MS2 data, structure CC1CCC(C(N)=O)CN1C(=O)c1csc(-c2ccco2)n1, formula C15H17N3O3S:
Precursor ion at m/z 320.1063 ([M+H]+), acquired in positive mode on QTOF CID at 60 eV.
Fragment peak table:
106.0290|100
177.9955|19
150.0011|13
122.0066|5
78.0336|4
81.0693|3
